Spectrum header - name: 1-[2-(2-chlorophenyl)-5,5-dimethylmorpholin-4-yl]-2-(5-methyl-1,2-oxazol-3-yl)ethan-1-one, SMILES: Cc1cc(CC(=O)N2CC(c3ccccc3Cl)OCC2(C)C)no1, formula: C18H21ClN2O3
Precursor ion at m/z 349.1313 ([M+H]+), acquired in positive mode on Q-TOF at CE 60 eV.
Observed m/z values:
91.055; 33 "C7H7+"
96.045; 19 "C5H6NO+"
101.039; 11 "C8H5+"
102.047; 12 "C8H6+"
118.066; 81 "C8H8N+"
119.074; 100 "C8H9N+"
137.016; 14 "C8H6Cl+"
154.043; 47 "C8H9ClN+"
